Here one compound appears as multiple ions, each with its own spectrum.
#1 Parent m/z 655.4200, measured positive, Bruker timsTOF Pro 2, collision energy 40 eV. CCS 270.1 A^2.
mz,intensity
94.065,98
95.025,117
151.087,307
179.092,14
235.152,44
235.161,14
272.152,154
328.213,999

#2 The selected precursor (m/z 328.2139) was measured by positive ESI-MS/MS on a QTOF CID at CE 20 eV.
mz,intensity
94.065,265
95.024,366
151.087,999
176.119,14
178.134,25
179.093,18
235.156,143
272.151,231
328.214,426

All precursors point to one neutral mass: 327.2064 from 655.4200 as [2M+H]+; 327.2066 from 328.2139 as [M+H]+.
1. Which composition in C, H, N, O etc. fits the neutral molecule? C18H25N5O
2. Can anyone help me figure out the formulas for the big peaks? from the [2M+H]+ precursor, 328.213 C18H26N5O+, 272.152 C14H18N5O+, 151.087 C8H11N2O+, 95.025 C4H3N2O+, 94.065 C6H8N+
3. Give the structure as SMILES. CC(C)(C)n1cc(C(=O)N2CCN(Cc3cccnc3)CC2)cn1
4. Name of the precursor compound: 1-(1-tert-butyl-1H-pyrazole-4-carbonyl)-4-[(pyridin-3-yl)methyl]piperazine
